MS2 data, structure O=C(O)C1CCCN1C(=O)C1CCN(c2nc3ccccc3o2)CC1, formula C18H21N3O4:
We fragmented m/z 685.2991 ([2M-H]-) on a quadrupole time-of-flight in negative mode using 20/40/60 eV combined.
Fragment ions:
{"ms2": [[114.056, 11], [133.041, 7], [227.082, 3], [298.156, 11], [342.146, 100]]}
